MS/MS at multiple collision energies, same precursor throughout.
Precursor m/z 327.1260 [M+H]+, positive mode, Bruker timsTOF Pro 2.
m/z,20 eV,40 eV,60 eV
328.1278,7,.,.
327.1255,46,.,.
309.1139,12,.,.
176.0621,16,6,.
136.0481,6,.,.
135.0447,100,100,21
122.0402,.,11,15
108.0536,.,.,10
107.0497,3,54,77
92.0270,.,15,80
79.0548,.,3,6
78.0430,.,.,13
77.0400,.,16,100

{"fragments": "309.1139 C17H14FN4O+, 176.0621 C9H7FN3+, 135.0447 C8H7O2+, 107.0497 C7H7O+", "formula": "C17H15FN4O2", "smiles": "n1[nH]c(CNC(=O)c2cccc(OC)c2)nc1-c1ccc(F)cc1"}
